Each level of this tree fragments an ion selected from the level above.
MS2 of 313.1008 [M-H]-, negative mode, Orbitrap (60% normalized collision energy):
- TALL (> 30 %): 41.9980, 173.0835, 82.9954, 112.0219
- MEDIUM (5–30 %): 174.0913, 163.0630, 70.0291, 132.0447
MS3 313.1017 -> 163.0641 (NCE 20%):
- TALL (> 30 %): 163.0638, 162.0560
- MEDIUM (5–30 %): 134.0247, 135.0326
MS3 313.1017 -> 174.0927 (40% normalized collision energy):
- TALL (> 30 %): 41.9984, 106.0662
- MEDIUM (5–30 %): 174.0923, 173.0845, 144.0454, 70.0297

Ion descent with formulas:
C17H17N2O2S- -(C8H8NS)-> C9H9NO2-
C17H17N2O2S- -(C6H5NOS)-> C11H12NO-
FORMULA	C17H18N2O2S
SMILES	O=C(Cc1ccc(NC(=O)C2CC2)cc1)NCc1cccs1
